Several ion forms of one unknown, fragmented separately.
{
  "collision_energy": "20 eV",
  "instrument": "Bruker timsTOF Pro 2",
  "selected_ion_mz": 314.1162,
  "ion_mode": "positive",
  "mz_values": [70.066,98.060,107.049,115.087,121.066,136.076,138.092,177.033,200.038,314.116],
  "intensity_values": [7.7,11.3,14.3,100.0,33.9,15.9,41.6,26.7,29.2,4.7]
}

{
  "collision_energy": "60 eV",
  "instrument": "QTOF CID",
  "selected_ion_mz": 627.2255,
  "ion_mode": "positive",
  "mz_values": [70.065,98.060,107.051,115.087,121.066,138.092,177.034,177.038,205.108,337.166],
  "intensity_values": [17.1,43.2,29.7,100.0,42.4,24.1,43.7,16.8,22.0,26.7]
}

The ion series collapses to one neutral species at 313.1089 from 314.1162 as [M+H]+; 313.1091 from 627.2255 as [2M+H]+.
Predicted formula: C13H19N3O4S. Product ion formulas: from the [M+H]+ precursor, 200.038 C8H10NO3S+, 138.092 C8H12NO+, 136.076 C8H10NO+, 121.066 C8H9O+, 115.087 C5H11N2O+. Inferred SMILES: O=C1CCC(CNS(=O)(=O)N2CCCC2c2ccco2)N1.
